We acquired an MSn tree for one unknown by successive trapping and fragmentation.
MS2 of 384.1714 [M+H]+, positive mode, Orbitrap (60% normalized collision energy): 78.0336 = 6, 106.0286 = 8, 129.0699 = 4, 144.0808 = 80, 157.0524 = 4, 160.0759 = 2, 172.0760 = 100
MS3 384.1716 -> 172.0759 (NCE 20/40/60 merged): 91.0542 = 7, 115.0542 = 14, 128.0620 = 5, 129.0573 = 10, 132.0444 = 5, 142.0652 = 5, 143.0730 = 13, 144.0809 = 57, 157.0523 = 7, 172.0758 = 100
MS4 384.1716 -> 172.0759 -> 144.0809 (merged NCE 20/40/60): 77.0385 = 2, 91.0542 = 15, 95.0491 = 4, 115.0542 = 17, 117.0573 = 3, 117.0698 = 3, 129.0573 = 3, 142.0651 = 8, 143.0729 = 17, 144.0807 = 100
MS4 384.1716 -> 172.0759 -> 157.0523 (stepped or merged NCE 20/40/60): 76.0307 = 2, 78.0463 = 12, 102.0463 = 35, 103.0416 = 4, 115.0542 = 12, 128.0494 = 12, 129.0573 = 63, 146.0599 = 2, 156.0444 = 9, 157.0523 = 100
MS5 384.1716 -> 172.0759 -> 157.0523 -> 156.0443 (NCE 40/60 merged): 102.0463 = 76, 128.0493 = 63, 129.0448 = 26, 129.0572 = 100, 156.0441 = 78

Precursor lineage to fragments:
C24H22N3O2+ -(C13H12N2O)-> C11H10NO+ -(CO)-> C10H10N+
C24H22N3O2+ -(C13H12N2O)-> C11H10NO+ -(CH3)-> C10H7NO+ -(H)-> C10H6NO+
Q: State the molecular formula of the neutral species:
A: C24H21N3O2
Q: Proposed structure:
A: Cc1ccccc1N(Cc1cc2cccc(C)c2[nH]c1=O)C(=O)c1cccnc1
